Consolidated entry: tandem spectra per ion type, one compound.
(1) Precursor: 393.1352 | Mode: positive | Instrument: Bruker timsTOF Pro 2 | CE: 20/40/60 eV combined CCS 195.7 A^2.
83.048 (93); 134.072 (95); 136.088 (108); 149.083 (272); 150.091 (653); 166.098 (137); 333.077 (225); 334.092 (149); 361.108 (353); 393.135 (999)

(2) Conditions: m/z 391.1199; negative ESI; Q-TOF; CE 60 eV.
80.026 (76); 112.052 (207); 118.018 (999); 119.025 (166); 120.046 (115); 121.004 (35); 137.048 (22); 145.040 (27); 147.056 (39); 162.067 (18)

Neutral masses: 392.1279 from 393.1352 as [M+H]+; 392.1272 from 391.1199 as [M-H]-.
Formula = C16H20N6O4S
Fragments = from the [M+H]+ precursor, 361.108 C15H17N6O3S+, 333.077 C13H13N6O3S+, 166.098 C8H12N3O+, 149.083 C7H9N4+, 136.088 C7H10N3+
Smiles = CCc1noc2ncc(S(=O)(=O)NC3CCCn4nc(COC)nc43)cc12
